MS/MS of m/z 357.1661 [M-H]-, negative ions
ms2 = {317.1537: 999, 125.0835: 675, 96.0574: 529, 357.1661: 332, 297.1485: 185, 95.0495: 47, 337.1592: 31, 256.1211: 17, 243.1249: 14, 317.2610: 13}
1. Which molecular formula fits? C15H21F3N6O
2. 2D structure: Cc1nc(CCNC(=O)C(C)c2c(C)nn(CC(F)(F)F)c2C)n[nH]1
3. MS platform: Bruker timsTOF Pro 2
4. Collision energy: stepped 20/40/60 eV
5. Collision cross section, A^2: 177.2
